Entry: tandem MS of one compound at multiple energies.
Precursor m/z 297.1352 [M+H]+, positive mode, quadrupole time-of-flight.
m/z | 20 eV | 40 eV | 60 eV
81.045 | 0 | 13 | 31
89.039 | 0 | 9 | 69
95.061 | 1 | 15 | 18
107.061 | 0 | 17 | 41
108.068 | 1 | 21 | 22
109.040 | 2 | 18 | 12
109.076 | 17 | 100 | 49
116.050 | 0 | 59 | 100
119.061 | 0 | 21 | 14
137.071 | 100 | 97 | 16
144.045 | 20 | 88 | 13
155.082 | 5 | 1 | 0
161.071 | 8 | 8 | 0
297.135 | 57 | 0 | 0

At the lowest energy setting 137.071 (C7H9N2O+) is the base peak; at the highest, 116.050 (C8H6N+) is.
1. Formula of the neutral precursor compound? C16H16N4O2
2. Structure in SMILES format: Cc1cc(C#N)ccc1C(=O)NC1(c2ncc[nH]2)CCOC1
3. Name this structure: 4-cyano-N-[3-(1H-imidazol-2-yl)oxolan-3-yl]-2-methylbenzamide
